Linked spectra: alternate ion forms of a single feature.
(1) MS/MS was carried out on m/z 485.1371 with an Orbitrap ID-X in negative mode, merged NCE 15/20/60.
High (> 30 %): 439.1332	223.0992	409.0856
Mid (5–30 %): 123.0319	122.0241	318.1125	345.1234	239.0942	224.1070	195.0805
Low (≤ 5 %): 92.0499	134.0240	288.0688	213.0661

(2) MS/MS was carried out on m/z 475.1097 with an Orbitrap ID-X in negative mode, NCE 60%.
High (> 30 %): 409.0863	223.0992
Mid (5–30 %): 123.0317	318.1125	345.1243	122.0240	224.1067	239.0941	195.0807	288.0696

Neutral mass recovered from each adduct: 440.1389 from 485.1371 as [M+HCOO]-; 440.1403 from 475.1097 as [M+Cl]-.
{"formula": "C23H24N2O5S", "fragments": "from the [M+HCOO]- precursor, 409.0856 C21H17N2O5S-; 288.0688 C15H14NO3S-; 224.1070 C15H14NO-; 134.0240 C7H4NO2-; 92.0499 C6H6N-", "smiles": "COc1ccc(OC)c(NS(=O)(=O)c2ccc(NC(=O)CCc3ccccc3)cc2)c1"}
